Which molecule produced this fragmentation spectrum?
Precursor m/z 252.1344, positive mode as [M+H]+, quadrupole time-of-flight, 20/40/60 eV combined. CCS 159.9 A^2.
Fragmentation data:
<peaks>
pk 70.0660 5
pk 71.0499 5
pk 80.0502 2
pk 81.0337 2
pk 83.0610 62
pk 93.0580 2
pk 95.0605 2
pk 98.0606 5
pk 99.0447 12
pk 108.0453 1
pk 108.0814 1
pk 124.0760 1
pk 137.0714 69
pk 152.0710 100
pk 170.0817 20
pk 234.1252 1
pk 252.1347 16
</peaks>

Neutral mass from [M+H]+: 252.1344 - 1.0073 = 251.1271 Da.
8 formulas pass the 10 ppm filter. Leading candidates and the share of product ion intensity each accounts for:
C12H17N3O3 +0.5 ppm, 100%
C7H18ClN7O +3.9 ppm, 72%
C10H14FN7 -9.4 ppm, 54%
C12H17N3O3 was retained as the molecular formula: +0.5 ppm, RDBE 6, best fragment agreement.
Diagnostic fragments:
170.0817 C8H12NO3+, loss of C4H6N2
152.0710 C8H10NO2+, loss of C4H8N2O
137.0714 C7H9N2O+, loss of C5H9NO2
99.0447 C5H7O2+, loss of C7H11N3O
83.0610 C4H7N2+, loss of C8H11NO3
Pieces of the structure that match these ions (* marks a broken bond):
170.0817 *CCC(=O)NC1CC(C(=O)O)C1
152.0710 *CCC(=O)NC1CC(C(*)=O)C1
137.0714 *C(=O)CCn1cc(C)cn1
99.0447 *C1CC(C(=O)O)C1
The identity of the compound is Cc1cnn(CCC(=O)NC2CC(C(=O)O)C2)c1, formula C12H17N3O3.
